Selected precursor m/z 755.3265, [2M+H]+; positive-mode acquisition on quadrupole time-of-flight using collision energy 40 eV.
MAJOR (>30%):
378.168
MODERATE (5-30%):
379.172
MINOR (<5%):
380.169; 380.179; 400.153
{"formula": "C19H19N7O2", "fragments": "378.168 C19H20N7O2+"}
